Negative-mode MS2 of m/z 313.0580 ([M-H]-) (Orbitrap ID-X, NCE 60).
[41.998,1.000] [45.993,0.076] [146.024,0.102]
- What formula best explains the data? C14H10N4O5
- Which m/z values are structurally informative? 41.998 = cyanate
- What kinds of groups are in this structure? imide; nitro; urea; benzene ring; furan
- What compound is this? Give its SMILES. O=C1CN(N=Cc2ccc(-c3ccc([N+](=O)[O-])cc3)o2)C(=O)N1
- Molecule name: dantrolene
